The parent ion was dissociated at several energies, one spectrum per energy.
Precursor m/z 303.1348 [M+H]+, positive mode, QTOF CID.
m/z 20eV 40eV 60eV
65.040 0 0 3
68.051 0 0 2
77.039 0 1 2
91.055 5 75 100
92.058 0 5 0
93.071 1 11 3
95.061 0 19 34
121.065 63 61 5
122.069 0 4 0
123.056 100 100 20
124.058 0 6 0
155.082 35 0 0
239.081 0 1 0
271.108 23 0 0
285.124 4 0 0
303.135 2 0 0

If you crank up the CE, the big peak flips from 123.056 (C6H7N2O+) to 91.055 (C7H7+).
{"formula": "C16H18N2O4", "smiles": "COC(=O)c1[nH]c(C)cc1NC(=O)Cc1ccccc1OC"}
